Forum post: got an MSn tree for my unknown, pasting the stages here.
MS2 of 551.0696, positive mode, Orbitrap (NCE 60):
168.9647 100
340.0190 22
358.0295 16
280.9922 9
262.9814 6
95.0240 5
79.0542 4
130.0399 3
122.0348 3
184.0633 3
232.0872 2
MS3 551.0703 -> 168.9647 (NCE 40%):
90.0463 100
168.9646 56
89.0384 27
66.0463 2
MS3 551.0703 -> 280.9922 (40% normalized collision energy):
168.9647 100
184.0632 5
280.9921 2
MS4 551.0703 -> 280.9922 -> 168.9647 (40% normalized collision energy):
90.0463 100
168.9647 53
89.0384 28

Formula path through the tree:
C21H24BrN6O5S+ -(C14H18N6O5S)-> C7H6Br+
Identify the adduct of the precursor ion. [M+H]+. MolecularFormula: C21H23BrN6O5S. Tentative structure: NS(=O)(=O)OCC1CC(Nc2ncncc2C(=O)c2ccn(Cc3cccc(Br)c3)n2)CC1O.
